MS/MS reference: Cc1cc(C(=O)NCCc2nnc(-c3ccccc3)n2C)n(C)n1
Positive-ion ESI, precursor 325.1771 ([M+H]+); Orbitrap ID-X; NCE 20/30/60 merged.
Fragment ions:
325.177 44
307.167 3
229.109 4
186.103 100
172.087 3
131.060 2
123.055 16
118.065 9
104.049 5
68.049 13
